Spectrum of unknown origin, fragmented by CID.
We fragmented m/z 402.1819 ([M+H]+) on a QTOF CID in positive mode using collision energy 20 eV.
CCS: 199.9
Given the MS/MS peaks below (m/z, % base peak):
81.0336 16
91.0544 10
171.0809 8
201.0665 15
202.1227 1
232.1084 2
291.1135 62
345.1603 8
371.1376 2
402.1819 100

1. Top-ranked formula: C24H23N3O3
2. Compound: 1-benzyl-N-[(furan-2-yl)methyl]-3-(4-methoxyphenyl)-N-methyl-1H-pyrazole-4-carboxamide
3. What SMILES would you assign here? COc1ccc(-c2nn(Cc3ccccc3)cc2C(=O)N(C)Cc2ccco2)cc1
